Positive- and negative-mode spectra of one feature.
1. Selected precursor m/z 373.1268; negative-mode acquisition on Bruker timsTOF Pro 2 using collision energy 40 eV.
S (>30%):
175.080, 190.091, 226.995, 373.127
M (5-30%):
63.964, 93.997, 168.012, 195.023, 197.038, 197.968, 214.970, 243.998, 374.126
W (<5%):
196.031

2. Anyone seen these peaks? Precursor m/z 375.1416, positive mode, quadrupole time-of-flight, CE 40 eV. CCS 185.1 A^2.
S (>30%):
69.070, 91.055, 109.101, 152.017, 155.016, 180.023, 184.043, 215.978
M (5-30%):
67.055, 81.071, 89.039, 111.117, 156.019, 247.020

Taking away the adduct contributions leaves 374.1341 from 373.1268 as [M-H]-, 374.1343 from 375.1416 as [M+H]+.
From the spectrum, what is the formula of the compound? C16H26N2O4S2. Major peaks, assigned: from the [M-H]- precursor, 243.998 C8H8N2O3S2-; 197.038 C8H9N2O2S-; 190.091 C8H16NO2S-; 175.080 C8H15O2S-; 63.964 O2S-. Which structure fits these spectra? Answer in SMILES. CNS(=O)(=O)c1cccc(CNS(=O)(=O)CC2(C)CCCCC2)c1.
